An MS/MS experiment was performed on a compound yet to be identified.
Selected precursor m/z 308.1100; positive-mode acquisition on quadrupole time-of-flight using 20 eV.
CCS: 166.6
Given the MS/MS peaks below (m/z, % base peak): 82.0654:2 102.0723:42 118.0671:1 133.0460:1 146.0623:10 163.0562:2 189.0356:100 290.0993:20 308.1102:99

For [M+H]+ the neutral molecule weighs 308.1100 - 1.0073 = 307.1027.
Mass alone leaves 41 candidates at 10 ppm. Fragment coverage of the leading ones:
C16H15F2NO3 +2.4 ppm, 100%
C19H14FNO2 +6.1 ppm, 100%
C9H12F3N7O2 +7.4 ppm, 100%
Fragment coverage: C16H15F2NO3 equals C19H14FNO2. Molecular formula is C16H15F2NO3 (+2.4 ppm, RDBE 9).
Observed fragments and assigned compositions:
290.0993 C16H14F2NO2+, loss of water (H2O)
146.0623 C6H9FNO2+, loss of C10H7FO
102.0723 C5H9FN+, loss of C11H7FO3
Suggested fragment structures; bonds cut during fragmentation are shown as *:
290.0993 *CC1CC(F)CN1C(=O)c1ccc(-c2ccccc2F)o1
146.0623 *C(=O)N1CC(F)CC1CO
102.0723 *CC1CC(F)CN1*
The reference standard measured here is [(2S,4S)-4-fluoro-1-[5-(2-fluorophenyl)furan-2-carbonyl]pyrrolidin-2-yl]methanol, C16H15F2NO3, O=C(c1ccc(-c2ccccc2F)o1)N1CC(F)CC1CO.
